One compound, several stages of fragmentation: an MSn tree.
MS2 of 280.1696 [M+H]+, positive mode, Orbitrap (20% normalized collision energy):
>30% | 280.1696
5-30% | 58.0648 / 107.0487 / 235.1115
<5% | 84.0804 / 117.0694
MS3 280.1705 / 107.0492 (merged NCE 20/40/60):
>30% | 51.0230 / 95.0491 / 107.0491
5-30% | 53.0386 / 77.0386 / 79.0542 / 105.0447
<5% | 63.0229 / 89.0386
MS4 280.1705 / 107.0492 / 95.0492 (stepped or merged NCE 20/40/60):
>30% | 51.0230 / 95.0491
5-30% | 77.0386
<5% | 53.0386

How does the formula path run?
C19H22NO+, minus C12H15N gives C7H7O+, minus C gives C6H7O+
Which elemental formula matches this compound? C19H21NO
Structural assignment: CN(C)CCC=C1c2ccccc2COc2ccccc21
Any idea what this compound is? doxepin
